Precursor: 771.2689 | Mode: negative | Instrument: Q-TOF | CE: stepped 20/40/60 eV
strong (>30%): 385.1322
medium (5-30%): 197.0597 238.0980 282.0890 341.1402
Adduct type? [2M-H]-
Candidate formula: C22H18N4O3
Which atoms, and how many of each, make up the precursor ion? C44H35N8O6-
Main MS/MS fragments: 385.1322 C22H17N4O3-, 341.1402 C21H17N4O-
Which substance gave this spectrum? 3-{2-oxo-3-phenyl-2H-[1,2,4]triazino[2,3-c]quinazolin-6-yl}cyclopentane-1-carboxylic acid
Identify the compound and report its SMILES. O=C(O)C1CCC(c2nc3ccccc3c3nc(=O)c(-c4ccccc4)nn23)C1
